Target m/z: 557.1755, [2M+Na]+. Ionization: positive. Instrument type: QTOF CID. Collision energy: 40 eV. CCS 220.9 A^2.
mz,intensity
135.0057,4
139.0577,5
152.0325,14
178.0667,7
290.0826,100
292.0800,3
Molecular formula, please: C13H17NO3S. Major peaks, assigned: 290.0826 C13H17NNaO3S+; 178.0667 C8H13NNaS+; 152.0325 C5H7NNaO3+; 139.0577 C8H11S+; 135.0057 C5H4NaO3+. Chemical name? 2-{[1-(2,5-dimethylthiophen-3-yl)ethyl]carbamoyl}cyclopropane-1-carboxylic acid. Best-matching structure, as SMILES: Cc1cc(C(C)NC(=O)C2CC2C(=O)O)c(C)s1.
